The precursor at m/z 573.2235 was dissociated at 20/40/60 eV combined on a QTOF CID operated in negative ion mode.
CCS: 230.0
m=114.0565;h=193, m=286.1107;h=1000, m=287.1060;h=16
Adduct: [2M-H]-
Formula: C16H17NO4
Groups: carboxylic acid; amide; benzene ring; pyrrolidine; furan
Smiles: Cc1ccc2c(CC(=O)N3CCCC3C(=O)O)coc2c1
